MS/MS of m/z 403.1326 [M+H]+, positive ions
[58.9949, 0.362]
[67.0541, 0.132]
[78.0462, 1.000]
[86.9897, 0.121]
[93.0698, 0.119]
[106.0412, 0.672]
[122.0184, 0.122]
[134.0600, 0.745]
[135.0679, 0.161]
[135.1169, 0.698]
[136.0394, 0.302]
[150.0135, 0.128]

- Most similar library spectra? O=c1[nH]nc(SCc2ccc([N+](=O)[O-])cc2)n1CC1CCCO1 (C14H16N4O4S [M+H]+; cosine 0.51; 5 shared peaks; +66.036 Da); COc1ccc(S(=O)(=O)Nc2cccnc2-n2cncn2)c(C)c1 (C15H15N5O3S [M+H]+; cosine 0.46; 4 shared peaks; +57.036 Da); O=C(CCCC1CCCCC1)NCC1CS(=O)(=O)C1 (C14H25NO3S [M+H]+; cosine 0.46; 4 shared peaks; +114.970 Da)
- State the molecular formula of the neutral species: C20H22N2O5S
- Connectivity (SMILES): CCOC(=O)C1CSC(Cc2ccc(OCc3ccc([N+](=O)[O-])cc3)cc2)N1
- Which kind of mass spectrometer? Orbitrap ID-X
- CE: 60% (normalized)
